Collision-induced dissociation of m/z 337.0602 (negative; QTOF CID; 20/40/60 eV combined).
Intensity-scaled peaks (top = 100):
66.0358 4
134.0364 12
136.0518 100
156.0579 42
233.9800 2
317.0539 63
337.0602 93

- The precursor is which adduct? [M-H]-
- Which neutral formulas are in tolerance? C14H15FN4OS2 (+1.0 ppm), C18H14ClF3O (-3.1 ppm), C15H16Cl2N4O (-7.8 ppm); 109 CHNOPSFCl formulas within 10 ppm
- Predicted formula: C14H15FN4OS2
- Detected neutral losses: FH (hydrogen fluoride) to 317.0539
- Degree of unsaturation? 9
- Proposed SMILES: CSc1ccc(-c2nsc(NC(=O)N3CCC(F)C3)n2)cc1
